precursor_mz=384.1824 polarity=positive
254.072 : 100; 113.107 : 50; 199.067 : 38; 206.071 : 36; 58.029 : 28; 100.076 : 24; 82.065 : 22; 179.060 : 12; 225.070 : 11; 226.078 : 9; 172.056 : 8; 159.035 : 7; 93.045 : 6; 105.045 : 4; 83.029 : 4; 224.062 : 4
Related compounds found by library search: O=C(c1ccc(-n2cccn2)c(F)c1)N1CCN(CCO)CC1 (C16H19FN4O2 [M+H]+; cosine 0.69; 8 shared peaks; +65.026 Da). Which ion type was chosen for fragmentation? [M+H]+. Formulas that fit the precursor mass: C15H23ClFN9 (+0.6 ppm), C20H22FN5O2 (-1.6 ppm), C11H24F2N9O2P (-1.9 ppm), C15H25N7O3S (+3.0 ppm); 34 CHNOPSFCl formulas within 5 ppm. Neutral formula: C20H22FN5O2. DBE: 12. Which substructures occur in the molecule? amide; benzene ring; pyrazole; aryl fluoride. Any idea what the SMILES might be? CNC(=O)CCCN(C)C(=O)c1cnn(-c2ccccc2F)c1-n1cccc1. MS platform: Orbitrap ID-X, MSn scans merged into one pseudo-MS2. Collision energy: NCE 20/30/40/60 merged.
